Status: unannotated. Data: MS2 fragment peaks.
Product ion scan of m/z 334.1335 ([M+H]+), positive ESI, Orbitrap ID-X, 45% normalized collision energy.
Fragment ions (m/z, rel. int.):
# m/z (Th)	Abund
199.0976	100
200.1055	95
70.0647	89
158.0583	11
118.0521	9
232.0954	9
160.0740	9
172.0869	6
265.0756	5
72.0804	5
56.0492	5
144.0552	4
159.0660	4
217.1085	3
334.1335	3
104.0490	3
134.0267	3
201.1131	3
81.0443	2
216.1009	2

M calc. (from [M+H]+): 334.1335 - 1.0073 = 333.1262 Da
Against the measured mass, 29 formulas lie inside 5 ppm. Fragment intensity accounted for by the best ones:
C13H13F2N9 +0.1 ppm, 96%
C15H16F5N3 -0.6 ppm, 96%
C15H19N5O2S +0.8 ppm, 100%
C10H14F3N9O -3.4 ppm, 96%
Given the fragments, C15H19N5O2S is the most plausible formula (+0.8 ppm; RDBE 9).
Explained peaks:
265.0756 C11H13N4O2S+, loss of C4H7N
200.1055 C11H12N4+, loss of C4H8NO2S
199.0976 C11H11N4+, loss of C4H9NO2S
160.0740 C8H8N4+, loss of C7H12NO2S
158.0583 C8H6N4+, loss of C7H14NO2S
72.0804 C4H10N+, loss of C11H10N4O2S
70.0647 C4H8N+, loss of C11H12N4O2S; pyrrolinium (proline/pyrrolidine immonium)
Substructure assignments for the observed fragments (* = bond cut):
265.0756 *S(=O)(=O)c1cccc(-c2nc(NCC=C)n[nH]2)c1
200.1055 *c1cccc(-c2nc(NCC=C)n[nH]2)c1
199.0976 *c1cccc(-c2nc(NCC=C)n[nH]2)c1
160.0740 *Nc1n[nH]c(-c2cccc(*)c2)n1
We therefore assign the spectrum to C=CCNc1n[nH]c(-c2cccc(S(=O)(=O)N3CCCC3)c2)n1, a compound of formula C15H19N5O2S.
